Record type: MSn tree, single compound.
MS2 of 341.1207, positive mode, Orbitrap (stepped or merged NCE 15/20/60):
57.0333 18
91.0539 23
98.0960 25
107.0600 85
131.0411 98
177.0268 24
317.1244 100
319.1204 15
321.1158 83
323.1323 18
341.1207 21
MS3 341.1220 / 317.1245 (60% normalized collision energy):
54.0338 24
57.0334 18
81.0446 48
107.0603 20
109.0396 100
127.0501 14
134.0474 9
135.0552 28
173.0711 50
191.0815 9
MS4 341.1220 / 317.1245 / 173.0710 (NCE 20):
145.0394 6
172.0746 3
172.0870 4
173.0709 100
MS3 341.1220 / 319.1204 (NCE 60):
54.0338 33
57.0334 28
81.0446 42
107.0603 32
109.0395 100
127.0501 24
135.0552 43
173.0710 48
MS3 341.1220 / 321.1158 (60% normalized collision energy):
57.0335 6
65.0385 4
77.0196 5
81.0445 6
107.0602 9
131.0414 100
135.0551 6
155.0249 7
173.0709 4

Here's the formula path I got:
C15H16F3N4O2+, minus FH gives C15H15F2N4O2+
Question: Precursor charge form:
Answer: [M+H]+
Question: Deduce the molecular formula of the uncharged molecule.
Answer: C15H15F3N4O2
Question: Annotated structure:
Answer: CCC(=O)Nc1ccc(NC(=O)c2cc(C(F)(F)F)nn2C)cc1
